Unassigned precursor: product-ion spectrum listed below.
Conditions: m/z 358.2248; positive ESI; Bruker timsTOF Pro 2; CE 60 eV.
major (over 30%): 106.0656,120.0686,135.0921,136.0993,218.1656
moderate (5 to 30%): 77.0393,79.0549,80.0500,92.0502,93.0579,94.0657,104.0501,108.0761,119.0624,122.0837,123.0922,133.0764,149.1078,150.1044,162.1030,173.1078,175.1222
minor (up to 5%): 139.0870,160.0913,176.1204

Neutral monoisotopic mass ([M+H]+): 358.2248 - 1.0073 = 357.2175 Da
Exam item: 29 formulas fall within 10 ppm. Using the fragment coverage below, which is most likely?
C16H28FN5O3 -0.3 ppm, 97%
C17H32N3O3P -1.7 ppm, 96%
C19H27N5O2 +2.9 ppm, 97%
Coverage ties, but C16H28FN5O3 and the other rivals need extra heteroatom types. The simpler C19H27N5O2 is right (+2.9 ppm; RDBE 9).
Fragment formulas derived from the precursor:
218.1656 C13H20N3+, loss of C6H8N2O2
173.1078 C11H13N2+, loss of C8H15N3O2
136.0993 C8H12N2+, loss of C11H16N3O2
135.0921 C8H11N2+, loss of C11H17N3O2
123.0922 C7H11N2+, loss of C12H17N3O2
120.0686 C7H8N2+, loss of C12H20N3O2
106.0656 C7H8N+, loss of C12H20N4O2
94.0657 C6H8N+, loss of C13H20N4O2
92.0502 C6H6N+, loss of C13H22N4O2
Rough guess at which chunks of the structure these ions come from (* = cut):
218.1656 *C1CCCCN1Cc1ccnc(N(C)C)c1
173.1078 *c1cc(CN2CCCCC2*)ccn1
136.0993 *Cc1ccnc(N(C)C)c1
135.0921 *Cc1ccnc(N(C)C)c1
The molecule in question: N,N-dimethyl-4-[(2-{5-[(2R)-oxolan-2-yl]-1,3,4-oxadiazol-2-yl}piperidin-1-yl)methyl]pyridin-2-amine (C19H27N5O2), SMILES C1(c2nnc(C3CCCO3)o2)CCCCN1Cc1ccnc(N(C)C)c1.
